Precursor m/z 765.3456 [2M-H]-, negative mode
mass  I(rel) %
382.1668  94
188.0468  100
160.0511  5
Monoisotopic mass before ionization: 383.1758. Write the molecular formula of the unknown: C20H22FN5O2. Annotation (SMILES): C1C(C)N(C(=O)Cc2c(C)[nH]c3ccnn3c2=O)CCN1c1ccccc1F. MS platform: Bruker timsTOF Pro 2. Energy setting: 60 eV. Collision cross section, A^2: 259.3.
